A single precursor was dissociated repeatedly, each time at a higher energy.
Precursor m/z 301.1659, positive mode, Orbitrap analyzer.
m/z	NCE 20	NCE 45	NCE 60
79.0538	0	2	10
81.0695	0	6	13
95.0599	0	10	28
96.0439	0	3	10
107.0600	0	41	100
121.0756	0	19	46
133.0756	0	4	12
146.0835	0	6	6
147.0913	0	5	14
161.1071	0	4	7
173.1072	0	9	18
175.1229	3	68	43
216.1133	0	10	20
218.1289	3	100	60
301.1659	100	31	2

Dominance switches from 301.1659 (C16H21N4O2+) to 107.0600 (C6H7N2+) across the collision energy range.
Q: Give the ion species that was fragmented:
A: [M+H]+
Q: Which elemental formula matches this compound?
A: C16H20N4O2
Q: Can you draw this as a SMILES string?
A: Cc1cc(C(=O)NCC2CCN(c3ccccn3)CC2)no1
